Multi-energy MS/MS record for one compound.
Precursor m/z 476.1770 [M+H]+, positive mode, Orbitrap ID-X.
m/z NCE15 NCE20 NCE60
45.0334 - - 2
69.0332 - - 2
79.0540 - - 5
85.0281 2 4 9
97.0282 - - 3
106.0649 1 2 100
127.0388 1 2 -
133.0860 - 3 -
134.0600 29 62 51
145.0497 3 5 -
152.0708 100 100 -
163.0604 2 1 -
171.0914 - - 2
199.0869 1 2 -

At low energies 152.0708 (C8H10NO2+) dominates the spectrum; 106.0649 (C7H8N+) does so at high energies.
1. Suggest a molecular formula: C20H29NO12
2. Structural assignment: NC(=O)C(OC1OC(COC2OC(CO)C(O)C(O)C2O)C(O)C(O)C1O)c1ccccc1
